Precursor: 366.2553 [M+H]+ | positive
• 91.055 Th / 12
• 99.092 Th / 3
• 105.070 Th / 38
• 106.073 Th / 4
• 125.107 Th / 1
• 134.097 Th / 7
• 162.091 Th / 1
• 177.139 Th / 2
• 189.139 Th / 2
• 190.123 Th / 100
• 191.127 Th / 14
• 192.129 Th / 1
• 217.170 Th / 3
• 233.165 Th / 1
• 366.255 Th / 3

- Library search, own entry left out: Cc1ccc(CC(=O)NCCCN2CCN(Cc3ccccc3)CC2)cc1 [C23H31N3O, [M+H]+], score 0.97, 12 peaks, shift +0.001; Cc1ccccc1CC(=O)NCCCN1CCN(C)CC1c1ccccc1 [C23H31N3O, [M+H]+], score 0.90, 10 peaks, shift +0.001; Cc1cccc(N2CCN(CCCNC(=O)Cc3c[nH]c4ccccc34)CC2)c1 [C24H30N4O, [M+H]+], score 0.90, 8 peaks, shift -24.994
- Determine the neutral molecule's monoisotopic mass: 365.2467
- Assigned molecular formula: C23H31N3O
- Diagnostic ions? 91.055 = benzyl/tropylium
- Suggested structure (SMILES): Cc1ccccc1CC(=O)NCCCN1CCN(Cc2ccccc2)CC1
- MS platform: Bruker timsTOF Pro 2
- Which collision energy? 40 eV
- Collision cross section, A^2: 196.6
